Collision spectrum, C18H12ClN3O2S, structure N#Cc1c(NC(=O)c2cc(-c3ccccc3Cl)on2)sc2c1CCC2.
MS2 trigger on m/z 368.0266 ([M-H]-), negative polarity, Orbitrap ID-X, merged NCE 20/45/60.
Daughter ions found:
368.0261 100 C18H11ClN3O2S-
191.0817 23
187.0327 87
178.0056 31 C9H5ClNO-
163.0868 14
145.0764 21 C9H9N2-
136.0219 5 C7H6NS-
65.9979 15 C3NO-
41.0028 21
